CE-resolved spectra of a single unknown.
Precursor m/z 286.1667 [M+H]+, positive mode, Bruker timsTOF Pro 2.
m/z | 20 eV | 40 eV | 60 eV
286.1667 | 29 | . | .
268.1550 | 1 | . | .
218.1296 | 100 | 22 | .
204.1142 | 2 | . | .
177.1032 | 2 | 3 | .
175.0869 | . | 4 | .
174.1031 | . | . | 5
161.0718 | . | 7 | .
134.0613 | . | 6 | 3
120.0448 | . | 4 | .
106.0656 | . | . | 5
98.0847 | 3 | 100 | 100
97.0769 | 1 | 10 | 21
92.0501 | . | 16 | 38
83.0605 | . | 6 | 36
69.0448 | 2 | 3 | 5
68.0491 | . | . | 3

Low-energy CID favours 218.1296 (C12H16N3O+), whereas high-energy CID favours 98.0847 (C5H10N2+).
FORMULA: C15H19N5O
SMILES: Cc1cccnc1C(=O)N1CCN(C)C(c2ncc[nH]2)C1
